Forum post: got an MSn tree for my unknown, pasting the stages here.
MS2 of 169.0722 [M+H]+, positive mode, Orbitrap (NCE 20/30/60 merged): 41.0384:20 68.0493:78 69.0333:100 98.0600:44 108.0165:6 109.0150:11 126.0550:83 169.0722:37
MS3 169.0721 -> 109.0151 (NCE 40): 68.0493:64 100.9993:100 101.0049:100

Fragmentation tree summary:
C6H9N4O2+ -(C3H8O)-> C3HN4O+
1. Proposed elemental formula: C6H8N4O2
2. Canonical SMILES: n1nnc(C2CC2)n1CC(=O)O
